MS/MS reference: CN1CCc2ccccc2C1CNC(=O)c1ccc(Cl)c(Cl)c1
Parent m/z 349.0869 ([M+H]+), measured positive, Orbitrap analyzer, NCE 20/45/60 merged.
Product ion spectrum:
large [>30%] | 146.0961 [C10H12N+] 160.1118 [C11H14N+] 172.9554 [C7H3Cl2O+] 349.0861 [C18H19Cl2N2O+]
medium [5-30%] | 44.0493 [C2H6N+] 117.0696 [C9H9+] 129.0695 [C10H9+] 131.0852 [C10H11+] 145.0884 [C10H11N+]
small [<5%] | 91.0539 [C7H7+] 130.0648 [C9H8N+] 144.0806 [C10H10N+] 158.0961 [C11H12N+]
